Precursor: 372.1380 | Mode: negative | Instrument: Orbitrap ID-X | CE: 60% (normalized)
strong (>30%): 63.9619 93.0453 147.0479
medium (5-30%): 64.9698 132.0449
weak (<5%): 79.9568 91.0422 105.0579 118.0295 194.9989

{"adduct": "[M-H]-", "neutral_mass": "373.1460", "precursor_ion": "C19H22N3O3S-", "fragments": "147.0479 C6H11O2S-, 93.0453 C5H5N2-, 63.9619 O2S-", "formula": "C19H23N3O3S", "rdbe": "10", "groups": "urea, benzene ring, pyridine", "smiles": "O=C(Nc1cccnc1)Nc1cccc(CS(=O)(=O)C2CCCCC2)c1"}
